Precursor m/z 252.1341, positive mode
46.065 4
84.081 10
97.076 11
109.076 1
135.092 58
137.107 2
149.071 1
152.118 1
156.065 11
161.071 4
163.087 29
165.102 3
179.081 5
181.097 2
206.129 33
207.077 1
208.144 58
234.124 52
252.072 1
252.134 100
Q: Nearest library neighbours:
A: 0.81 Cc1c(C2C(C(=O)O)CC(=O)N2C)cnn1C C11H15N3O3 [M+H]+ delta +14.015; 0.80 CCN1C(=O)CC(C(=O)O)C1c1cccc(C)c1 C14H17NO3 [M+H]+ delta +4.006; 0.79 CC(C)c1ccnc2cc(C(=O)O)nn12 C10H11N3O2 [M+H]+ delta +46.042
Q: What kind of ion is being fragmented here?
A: [M+H]+
Q: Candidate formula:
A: C12H17N3O3
Q: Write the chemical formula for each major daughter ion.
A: 234.124 C12H16N3O2+, 208.144 C11H18N3O+, 135.092 C8H11N2+
Q: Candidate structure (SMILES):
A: CCN1C(=O)CC(C(=O)O)C1c1cnn(C)c1C
Q: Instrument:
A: Orbitrap ID-X
Q: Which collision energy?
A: NCE 20%
